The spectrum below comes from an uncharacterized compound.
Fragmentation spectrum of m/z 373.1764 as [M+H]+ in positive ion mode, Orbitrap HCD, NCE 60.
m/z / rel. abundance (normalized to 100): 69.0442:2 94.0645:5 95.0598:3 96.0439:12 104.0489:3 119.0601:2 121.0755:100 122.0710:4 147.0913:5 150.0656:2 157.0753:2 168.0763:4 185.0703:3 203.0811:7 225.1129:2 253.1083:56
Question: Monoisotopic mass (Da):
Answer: 372.1699
Question: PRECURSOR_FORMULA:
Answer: C21H21N6O+
Question: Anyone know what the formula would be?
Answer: C21H20N6O
Question: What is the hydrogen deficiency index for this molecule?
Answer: 15
Question: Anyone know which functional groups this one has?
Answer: aniline nitrogen; benzene ring; pyridine; piperazine; pyrimidine
Question: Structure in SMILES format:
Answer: Cc1nc(N2CCN(c3ccccn3)CC2)nc2oc(-c3ccccc3)nc12
Question: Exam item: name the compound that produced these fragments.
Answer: 1-{7-METHYL-2-PHENYL-[1,3]OXAZOLO[5,4-D]PYRIMIDIN-5-YL}-4-(PYRIDIN-2-YL)PIPERAZINE
